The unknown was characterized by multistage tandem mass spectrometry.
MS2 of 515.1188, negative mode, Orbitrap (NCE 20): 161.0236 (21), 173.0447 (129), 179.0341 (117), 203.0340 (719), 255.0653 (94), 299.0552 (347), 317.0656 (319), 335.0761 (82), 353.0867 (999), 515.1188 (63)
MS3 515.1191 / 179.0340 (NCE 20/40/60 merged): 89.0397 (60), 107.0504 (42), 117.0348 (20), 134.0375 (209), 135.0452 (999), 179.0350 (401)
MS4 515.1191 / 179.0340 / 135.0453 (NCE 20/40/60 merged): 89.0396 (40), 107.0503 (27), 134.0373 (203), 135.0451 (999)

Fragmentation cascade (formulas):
C25H23O12-, minus C16H16O8 gives C9H7O4-, minus CO2 gives C8H7O2-
{"adduct": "[M-H]-", "formula": "C25H24O12", "class": "Organic oxygen compounds > Organooxygen compounds", "smiles": "O=C(C=Cc1ccc(O)c(O)c1)OC1C(O)CC(OC(=O)C=Cc2ccc(O)c(O)c2)(C(=O)O)CC1O", "name": "1,4-Dicaffeoylquinic acid"}
